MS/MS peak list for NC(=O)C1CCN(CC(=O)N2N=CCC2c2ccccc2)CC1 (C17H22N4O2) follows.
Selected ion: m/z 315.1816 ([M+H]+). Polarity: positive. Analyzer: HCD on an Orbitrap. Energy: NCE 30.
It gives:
mass:124.0754 | height:14 | assignment:C7H10NO+
mass:141.1020 | height:89 | assignment:C7H13N2O+
mass:270.1604 | height:4 | assignment:C16H20N3O+
mass:298.1554 | height:100 | assignment:C17H20N3O2+
mass:315.1818 | height:24 | assignment:C17H23N4O2+
